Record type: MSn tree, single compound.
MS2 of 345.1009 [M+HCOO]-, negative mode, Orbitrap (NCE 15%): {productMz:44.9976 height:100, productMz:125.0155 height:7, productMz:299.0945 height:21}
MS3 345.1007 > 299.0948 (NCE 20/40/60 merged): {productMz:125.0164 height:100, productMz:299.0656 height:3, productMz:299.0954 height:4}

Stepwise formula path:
C18H18ClN2O3- -(CH2O2)-> C17H16ClN2O-
Formula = C17H17ClN2O
Smiles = O=C(Cc1ccc(Cl)cc1)NCc1cncc(C2CC2)c1
